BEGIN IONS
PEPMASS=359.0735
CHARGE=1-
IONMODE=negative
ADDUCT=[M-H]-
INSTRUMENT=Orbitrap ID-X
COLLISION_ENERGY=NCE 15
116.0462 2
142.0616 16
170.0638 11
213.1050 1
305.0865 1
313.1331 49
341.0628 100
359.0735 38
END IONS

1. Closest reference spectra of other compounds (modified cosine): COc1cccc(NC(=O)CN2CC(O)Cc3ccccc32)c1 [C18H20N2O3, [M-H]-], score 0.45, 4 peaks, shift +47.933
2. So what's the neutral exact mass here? 360.0815
3. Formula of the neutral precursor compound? C14H19BCl2N2O4
4. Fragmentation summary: 341.0628 C14H16BCl2N2O3-
5. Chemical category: Benzoic acids and derivatives
6. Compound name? Ixazomib
7. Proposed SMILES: CC(C)CC(NC(=O)CNC(=O)c1cc(Cl)ccc1Cl)B(O)O
